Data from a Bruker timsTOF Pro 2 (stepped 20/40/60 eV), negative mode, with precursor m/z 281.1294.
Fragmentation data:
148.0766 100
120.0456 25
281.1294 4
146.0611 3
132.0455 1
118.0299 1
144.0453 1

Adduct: [M-H]-
Candidate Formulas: C17H18N2O2 (-0.5 ppm), C12H19ClN6 (+2.5 ppm), C14H19FN2O3 (-4.6 ppm), C10H23FN4S2 (+6.6 ppm), C11H23ClN2O4 (+7.2 ppm); 24 CHNOPSFCl formulas within 10 ppm
Formula: C17H18N2O2
Fragments: 148.0766 C9H10NO-; 120.0456 C7H6NO-
Smiles: CC(C(=O)N1CCCc2cccc(O)c21)c1cccnc1
